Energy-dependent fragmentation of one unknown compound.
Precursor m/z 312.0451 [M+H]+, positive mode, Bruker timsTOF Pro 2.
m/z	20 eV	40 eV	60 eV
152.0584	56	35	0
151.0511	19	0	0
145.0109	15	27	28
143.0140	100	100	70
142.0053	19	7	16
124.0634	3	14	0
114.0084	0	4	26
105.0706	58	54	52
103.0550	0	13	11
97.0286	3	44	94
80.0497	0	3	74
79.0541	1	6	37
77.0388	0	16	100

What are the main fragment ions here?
142.0053 C6H5ClNO+; 105.0706 C8H9+; 103.0550 C8H7+; 80.0497 C5H6N+; 77.0388 C6H5+
Deduce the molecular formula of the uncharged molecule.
C14H14ClNO3S
Structure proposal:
Cc1ccc(C)c(S(=O)(=O)Nc2cc(Cl)ccc2O)c1
Name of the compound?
N-(5-chloro-2-hydroxyphenyl)-2,5-dimethylbenzene-1-sulfonamide
